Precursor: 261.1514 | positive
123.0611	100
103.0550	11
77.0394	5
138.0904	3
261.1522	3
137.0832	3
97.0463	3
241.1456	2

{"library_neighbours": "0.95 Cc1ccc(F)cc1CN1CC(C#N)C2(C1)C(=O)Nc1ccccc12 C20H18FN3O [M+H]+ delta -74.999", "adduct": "[M+H]+", "neutral_mass": "260.1437", "candidate_formulas": "C14H17FN4 (+1.5 ppm), C13H24O3S (-1.9 ppm), C11H18F2N4O (-2.9 ppm), C8H19F3N4O2 (-7.3 ppm); 7 CHNOPSFCl formulas within 10 ppm", "formula": "C14H17FN4", "smiles": "c1cc(F)c(CNc2nnc3n2CCCC3)cc1C", "instrument": "Bruker timsTOF Pro 2", "collision_energy": "40 eV", "ccs": "160.1"}
